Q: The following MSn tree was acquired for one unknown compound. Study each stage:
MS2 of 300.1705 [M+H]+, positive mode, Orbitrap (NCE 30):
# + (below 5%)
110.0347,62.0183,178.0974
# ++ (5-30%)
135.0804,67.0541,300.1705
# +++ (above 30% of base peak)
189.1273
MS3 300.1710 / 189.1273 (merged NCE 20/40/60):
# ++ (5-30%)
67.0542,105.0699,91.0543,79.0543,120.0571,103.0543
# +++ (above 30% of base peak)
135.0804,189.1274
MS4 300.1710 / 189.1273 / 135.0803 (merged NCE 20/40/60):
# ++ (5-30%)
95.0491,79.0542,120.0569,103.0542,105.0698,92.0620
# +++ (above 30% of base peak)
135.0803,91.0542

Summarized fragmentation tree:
C17H22N3O2+, minus C4H5N3O gives C13H17O+, minus C4H6 gives C9H11O+
Q: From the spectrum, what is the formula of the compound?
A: C17H21N3O2
Q: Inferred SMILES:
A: COc1cc(C2(C(=O)Nc3cn[nH]c3)CCCC2)ccc1C
